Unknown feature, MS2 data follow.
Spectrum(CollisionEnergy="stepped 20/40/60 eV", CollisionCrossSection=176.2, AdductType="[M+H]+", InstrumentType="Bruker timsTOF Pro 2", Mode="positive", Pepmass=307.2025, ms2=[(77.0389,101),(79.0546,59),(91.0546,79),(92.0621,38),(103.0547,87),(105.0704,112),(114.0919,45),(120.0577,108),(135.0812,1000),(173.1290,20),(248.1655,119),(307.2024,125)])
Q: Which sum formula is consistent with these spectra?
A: C17H26N2O3
Q: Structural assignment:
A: CNC(=O)C1(COC)CCCN1Cc1ccc(C)c(OC)c1
